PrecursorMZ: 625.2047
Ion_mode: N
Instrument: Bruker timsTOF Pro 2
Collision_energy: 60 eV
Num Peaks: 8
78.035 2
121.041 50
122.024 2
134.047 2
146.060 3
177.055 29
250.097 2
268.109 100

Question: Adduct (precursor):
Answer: [2M-H]-
Question: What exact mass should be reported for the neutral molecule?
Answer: 313.1063
Question: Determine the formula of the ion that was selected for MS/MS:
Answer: C32H29N6O8-
Question: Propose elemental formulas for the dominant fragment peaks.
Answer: 268.109 C15H14N3O2-, 146.060 C9H8NO-, 121.041 C6H5N2O-
Question: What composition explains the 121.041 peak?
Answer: C6H5N2O-
Question: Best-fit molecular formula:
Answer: C16H15N3O4
Question: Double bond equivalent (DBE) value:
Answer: 11
Question: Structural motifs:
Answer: carboxylic acid; amide; benzene ring; pyridine
Question: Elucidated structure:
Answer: NC(=O)C(Cc1ccccc1)NC(=O)c1ccnc(C(=O)O)c1
